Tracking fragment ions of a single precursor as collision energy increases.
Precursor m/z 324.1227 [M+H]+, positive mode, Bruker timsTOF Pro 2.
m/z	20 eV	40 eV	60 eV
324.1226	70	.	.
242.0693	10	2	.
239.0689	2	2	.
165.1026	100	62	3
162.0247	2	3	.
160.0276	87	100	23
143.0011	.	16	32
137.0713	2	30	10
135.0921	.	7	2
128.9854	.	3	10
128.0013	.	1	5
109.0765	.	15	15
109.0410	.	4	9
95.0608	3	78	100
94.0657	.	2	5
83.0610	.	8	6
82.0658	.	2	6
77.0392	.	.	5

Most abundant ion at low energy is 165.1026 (C9H13N2O+); at high energy it is 95.0608 (C5H7N2+).
{"fragments": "242.0693 C10H13ClN3O2+; 165.1026 C9H13N2O+; 160.0276 C5H7ClN3O+; 143.0011 C5H4ClN2O+; 137.0713 C7H9N2O+; 109.0765 C6H9N2+; 95.0608 C5H7N2+", "formula": "C14H18ClN5O2", "smiles": "COc1ncc(Cl)c(NC2CCCOC2c2cnn(C)c2)n1", "name": "5-chloro-2-methoxy-N-[(2R,3S)-2-(1-methyl-1H-pyrazol-4-yl)oxan-3-yl]pyrimidin-4-amine"}
